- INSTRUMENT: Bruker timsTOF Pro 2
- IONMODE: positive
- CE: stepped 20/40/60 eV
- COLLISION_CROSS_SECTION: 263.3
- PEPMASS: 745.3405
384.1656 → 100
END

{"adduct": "[2M+Na]+", "neutral_mass": "361.1750", "formula": "C17H23N5O4", "precursor_ion": "C34H46N10NaO8+", "rdbe": "9"}
